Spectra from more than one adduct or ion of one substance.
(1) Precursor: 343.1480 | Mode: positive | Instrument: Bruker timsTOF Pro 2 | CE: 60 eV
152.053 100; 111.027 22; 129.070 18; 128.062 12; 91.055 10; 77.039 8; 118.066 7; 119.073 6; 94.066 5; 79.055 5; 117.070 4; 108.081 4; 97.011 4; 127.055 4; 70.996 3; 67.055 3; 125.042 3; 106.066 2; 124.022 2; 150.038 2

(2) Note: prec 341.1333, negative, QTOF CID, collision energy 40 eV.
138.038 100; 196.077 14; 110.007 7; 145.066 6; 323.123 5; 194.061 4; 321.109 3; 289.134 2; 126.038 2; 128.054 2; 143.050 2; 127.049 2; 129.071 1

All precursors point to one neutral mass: 342.1407 from 343.1480 as [M+H]+; 342.1406 from 341.1333 as [M-H]-.
FORMULA: C19H22N2O2S
FRAGMENTS: from the [M+H]+ precursor, 152.053 C8H10NS+, 129.070 C10H9+, 128.062 C10H8+, 91.055 C7H7+, 77.039 C6H5+
SMILES: O=C(NCc1nc2c(s1)CCCC2)C1(O)CCc2ccccc2C1
